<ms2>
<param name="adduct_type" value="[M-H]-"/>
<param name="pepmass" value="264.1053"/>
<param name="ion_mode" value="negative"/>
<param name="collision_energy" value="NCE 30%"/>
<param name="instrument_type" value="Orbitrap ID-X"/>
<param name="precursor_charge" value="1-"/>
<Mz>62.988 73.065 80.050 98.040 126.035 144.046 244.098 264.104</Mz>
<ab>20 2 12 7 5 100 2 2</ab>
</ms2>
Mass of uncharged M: 265.1126
Parent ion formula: C11H16F2NO4-
Peak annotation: 98.040 C5H5FN-; 80.050 C5H6N-
m/z 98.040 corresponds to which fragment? C5H5FN-
To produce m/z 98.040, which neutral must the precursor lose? C6H11FO4
Assigned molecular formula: C11H17F2NO4
Calculate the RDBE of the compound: 3
Can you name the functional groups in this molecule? carboxylic acid; carbamate; piperidine
Structural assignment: CC(C)(C)OC(=O)N1CCC(F)(F)C(C(=O)O)C1
